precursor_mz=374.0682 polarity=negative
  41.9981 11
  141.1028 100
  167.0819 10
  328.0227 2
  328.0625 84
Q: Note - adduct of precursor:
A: [M+HCOO]-
Q: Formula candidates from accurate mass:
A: C6H16F4N5O2PS (+0.5 ppm), C14H17Cl2N3O2 (+0.7 ppm), C12H12F5NO4 (+4.1 ppm), C12H21ClFNO2S2 (+4.2 ppm); 41 CHNOPSFCl formulas within 5 ppm
Q: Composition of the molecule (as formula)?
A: C14H17Cl2N3O2
Q: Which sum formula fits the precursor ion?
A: C15H18Cl2N3O4-
Q: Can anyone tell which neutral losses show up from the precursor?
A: CH2O2 (formic acid from the adduct) to 328.0625
Q: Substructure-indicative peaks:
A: 41.9981 = cyanate
Q: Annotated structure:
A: O=C(NNC(=O)C1CCCCC1)Nc1ccc(Cl)c(Cl)c1
Q: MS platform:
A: Orbitrap ID-X
Q: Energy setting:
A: NCE 15/20/60 merged
